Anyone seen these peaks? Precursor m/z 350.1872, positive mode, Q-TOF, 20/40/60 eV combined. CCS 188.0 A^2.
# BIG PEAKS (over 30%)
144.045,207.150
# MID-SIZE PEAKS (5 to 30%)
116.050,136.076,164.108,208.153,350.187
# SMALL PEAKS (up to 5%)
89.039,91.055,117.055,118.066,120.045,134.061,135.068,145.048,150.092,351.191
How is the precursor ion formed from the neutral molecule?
[M+H]+
Give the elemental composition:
C21H23N3O2
Inferred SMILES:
CCOc1ccccc1N1CCN(C(=O)c2c[nH]c3ccccc23)CC1
Compound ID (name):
3-[4-(2-ethoxyphenyl)piperazine-1-carbonyl]-1H-indole
